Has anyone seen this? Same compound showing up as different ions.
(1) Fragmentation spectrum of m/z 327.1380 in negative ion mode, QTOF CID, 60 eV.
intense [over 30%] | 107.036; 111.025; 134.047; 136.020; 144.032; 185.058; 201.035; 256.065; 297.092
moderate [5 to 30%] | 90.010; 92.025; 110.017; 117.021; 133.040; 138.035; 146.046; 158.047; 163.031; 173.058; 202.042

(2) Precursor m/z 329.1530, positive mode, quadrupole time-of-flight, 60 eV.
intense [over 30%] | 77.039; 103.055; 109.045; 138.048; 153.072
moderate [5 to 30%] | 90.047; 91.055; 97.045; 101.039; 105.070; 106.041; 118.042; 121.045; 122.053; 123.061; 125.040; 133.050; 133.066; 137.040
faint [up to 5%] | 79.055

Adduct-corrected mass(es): 328.1453 from 327.1380 as [M-H]-; 328.1457 from 329.1530 as [M+H]+.
{"formula": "C16H17FN6O", "fragments": "from the [M+H]+ precursor, 153.072 C9H10FO+; 137.040 C8H6FO+; 109.045 C7H6F+; 103.055 C8H7+; 101.039 C8H5+", "smiles": "COc1ccc(C(C)Nc2ncnc(-n3cccn3)c2N)cc1F"}
